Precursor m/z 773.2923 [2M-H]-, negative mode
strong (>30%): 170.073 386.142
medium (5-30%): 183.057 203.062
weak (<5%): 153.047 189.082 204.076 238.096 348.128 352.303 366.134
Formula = C22H18FN5O
Fragments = 386.142 C22H17FN5O-, 366.134 C22H16N5O-, 183.057 C11H7N2O-, 170.073 C10H8N3-
Smiles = N#Cc1ccc(N2CCC(C(=O)Nc3ccc(-c4cncnc4)cc3)C2)c(F)c1
Instrument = Bruker timsTOF Pro 2
Collision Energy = 60 eV
Ccs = 284.9
